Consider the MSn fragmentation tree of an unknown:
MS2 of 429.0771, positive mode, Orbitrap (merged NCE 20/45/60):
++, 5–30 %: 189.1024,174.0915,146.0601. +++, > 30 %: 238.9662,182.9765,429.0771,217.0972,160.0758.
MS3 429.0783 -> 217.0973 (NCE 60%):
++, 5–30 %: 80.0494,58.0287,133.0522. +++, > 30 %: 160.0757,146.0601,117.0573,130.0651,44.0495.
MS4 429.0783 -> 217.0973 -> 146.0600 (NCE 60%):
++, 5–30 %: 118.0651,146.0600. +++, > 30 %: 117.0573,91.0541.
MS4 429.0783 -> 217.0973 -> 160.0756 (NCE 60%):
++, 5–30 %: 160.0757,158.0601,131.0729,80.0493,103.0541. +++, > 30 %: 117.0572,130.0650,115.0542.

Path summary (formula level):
C22H19Cl2N2O3+ -(C10H6Cl2O)-> C12H13N2O2+ -(C3H5NO)-> C9H8NO+
C22H19Cl2N2O3+ -(C10H6Cl2O)-> C12H13N2O2+ -(C2H3NO)-> C10H10NO+
{"adduct": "[M+H]+", "formula": "C22H18Cl2N2O3", "class": "Alkaloids and derivatives > Lupin alkaloids > Cytisine and derivatives", "smiles": "O=C(c1ccc(-c2c(Cl)cccc2Cl)o1)N1CC2CC(C1)c1cccc(=O)n1C2"}
